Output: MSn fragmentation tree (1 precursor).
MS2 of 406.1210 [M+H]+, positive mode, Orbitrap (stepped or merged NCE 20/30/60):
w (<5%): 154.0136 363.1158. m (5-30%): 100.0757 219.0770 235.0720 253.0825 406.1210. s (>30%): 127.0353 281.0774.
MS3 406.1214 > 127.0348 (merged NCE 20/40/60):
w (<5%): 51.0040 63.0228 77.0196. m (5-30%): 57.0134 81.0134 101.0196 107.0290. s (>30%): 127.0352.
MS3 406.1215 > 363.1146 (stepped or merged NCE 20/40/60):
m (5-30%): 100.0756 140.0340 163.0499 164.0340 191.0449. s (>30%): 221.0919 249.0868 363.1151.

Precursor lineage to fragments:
C19H18F2N3O5+ -(CHNO)-> C18H17F2N2O4+
{"formula": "C19H17F2N3O5", "class": "Organoheterocyclic compounds > Pyridines and derivatives > Pyridinecarboxylic acids and derivatives", "smiles": "CC1COC2Cn3cc(C(=O)NCc4ccc(F)cc4F)c(=O)c(O)c3C(=O)N12", "name": "Cabotegravir"}
